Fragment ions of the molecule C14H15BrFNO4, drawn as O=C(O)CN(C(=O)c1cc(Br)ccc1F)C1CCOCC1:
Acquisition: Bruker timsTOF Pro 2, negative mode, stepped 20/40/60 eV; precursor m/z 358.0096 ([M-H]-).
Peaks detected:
78.9189=999(Br-) 172.9409=206(C6H3BrF-) 208.9482=167(C8H4BrNO-) 210.9407=23 294.0129=647(C13H13BrNO2-) 338.0037=21(C14H13BrNO4-) 358.0078=171(C14H14BrFNO4-)
CCS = 183.5
